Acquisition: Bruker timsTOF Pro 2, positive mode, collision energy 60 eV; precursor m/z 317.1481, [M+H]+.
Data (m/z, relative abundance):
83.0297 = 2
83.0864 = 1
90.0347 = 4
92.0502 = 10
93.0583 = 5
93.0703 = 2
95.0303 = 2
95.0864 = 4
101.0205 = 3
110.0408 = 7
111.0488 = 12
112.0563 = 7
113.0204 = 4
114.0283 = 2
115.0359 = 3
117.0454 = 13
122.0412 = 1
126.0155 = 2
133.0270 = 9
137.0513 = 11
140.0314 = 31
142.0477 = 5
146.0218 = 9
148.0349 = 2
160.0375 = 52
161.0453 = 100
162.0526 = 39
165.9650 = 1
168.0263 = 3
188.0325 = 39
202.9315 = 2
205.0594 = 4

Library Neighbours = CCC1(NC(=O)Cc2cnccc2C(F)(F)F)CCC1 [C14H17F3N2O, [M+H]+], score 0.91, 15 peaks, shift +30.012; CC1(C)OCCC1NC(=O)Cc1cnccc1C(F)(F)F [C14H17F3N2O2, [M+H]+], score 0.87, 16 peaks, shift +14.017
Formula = C15H19F3N2O2
Fragments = 162.0526 C7H7F3N+, 161.0453 C7H6F3N+, 160.0375 C7H5F3N+
Smiles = CC1(C)CC(NC(=O)Cc2cnccc2C(F)(F)F)CCO1
